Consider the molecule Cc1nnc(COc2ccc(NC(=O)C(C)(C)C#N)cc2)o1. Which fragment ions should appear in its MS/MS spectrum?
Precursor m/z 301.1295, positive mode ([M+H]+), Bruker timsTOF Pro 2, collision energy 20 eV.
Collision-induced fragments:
strong (>30%): 301.130 [C15H17N4O3+] 242.093 [C13H12N3O2+] 204.090 [C11H12N2O2+]
medium (5-30%): 283.120 [C15H15N4O2+] 152.082 98.048 [C4H6N2O+]
weak (<5%): 203.083 [C11H11N2O2+] 174.042 [C9H6N2O2+]
